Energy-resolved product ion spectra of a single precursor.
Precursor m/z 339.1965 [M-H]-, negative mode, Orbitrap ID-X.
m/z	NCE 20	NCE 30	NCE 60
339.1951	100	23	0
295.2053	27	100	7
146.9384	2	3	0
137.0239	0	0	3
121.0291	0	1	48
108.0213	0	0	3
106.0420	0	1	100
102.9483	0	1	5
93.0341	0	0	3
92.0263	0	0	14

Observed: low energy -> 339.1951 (C22H27O3-) base peak; high energy -> 106.0420 (C7H6O-) base peak.
What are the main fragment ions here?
295.2053 C21H27O-; 121.0291 C7H5O2-; 106.0420 C7H6O-; 92.0263 C6H4O-
What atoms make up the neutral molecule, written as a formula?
C22H28O3
Class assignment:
Stilbenes
Top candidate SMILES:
CCCCCCCc1ccc(CCc2cccc(O)c2C(=O)O)cc1
